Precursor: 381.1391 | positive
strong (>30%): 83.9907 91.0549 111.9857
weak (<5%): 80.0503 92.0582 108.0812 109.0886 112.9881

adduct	[M+H]+
neutral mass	380.1307
candidate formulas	C13H25F4N2O2PS (+2.0 ppm), C20H20N4O2S (+3.0 ppm), C15H26ClF4O2P (+6.1 ppm); 132 CHNOPSFCl formulas within 10 ppm
formula	C20H20N4O2S
diagnostic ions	91.0549 = benzyl/tropylium
smiles	c1(Cc2ccccc2)noc(C23CCCC2CN(C(=O)c2ccsn2)C3)n1
instrument	Bruker timsTOF Pro 2
collision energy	60 eV
ccs	182.1
